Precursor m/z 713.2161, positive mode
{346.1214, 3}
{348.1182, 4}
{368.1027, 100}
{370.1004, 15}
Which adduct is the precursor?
[2M+Na]+
What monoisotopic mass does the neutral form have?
345.1132
Empirical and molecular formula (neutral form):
C19H20ClNO3
Which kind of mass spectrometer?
Bruker timsTOF Pro 2
Energy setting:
40 eV
CCS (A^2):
268.7
